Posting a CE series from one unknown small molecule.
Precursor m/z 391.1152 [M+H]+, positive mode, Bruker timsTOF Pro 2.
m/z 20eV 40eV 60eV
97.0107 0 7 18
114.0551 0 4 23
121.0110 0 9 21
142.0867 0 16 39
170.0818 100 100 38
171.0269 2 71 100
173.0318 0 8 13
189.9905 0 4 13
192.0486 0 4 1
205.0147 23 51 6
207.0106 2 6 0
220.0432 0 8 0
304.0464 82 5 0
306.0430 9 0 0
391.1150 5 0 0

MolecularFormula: C19H22N2O3S2. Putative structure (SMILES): C1COCCN1C(=O)CCC(=O)N1CCc2sccc2C1c1cccs1. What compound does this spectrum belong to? 1-(morpholin-4-yl)-4-[4-(thiophen-2-yl)-4H,5H,6H,7H-thieno[3,2-c]pyridin-5-yl]butane-1,4-dione.
